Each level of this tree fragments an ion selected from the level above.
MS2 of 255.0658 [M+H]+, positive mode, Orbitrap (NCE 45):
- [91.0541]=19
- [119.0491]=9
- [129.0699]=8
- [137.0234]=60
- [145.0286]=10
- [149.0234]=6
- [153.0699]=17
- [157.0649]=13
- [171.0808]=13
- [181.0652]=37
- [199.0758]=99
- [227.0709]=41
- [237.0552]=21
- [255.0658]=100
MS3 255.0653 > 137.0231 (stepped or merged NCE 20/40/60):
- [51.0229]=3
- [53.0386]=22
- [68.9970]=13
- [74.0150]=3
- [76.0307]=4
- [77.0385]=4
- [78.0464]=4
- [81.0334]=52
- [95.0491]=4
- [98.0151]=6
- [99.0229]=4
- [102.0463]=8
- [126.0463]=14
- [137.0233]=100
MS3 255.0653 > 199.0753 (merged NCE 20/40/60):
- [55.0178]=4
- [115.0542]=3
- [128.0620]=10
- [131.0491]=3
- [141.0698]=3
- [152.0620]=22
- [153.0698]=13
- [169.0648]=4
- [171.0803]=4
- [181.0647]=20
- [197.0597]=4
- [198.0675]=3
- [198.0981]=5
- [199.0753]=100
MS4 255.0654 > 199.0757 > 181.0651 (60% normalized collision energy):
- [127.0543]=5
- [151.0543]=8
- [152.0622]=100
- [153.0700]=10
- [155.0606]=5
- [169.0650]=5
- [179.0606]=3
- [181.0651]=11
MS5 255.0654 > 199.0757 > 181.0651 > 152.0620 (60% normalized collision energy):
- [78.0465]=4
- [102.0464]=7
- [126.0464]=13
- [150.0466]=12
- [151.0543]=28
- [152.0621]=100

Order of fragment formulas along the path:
C15H11O4+ -(C2O2)-> C13H11O2+ -(H2O)-> C13H9O+ -(CHO)-> C12H8+
What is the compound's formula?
C15H10O4
Any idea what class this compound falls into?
Isoflav-2-enes
NPClassifier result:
Shikimates and Phenylpropanoids; Isoflavonoids; Isoflavones
Please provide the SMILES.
O=c1c(-c2ccc(O)cc2)coc2cc(O)ccc12
Best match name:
daidzein
Most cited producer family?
Fabaceae
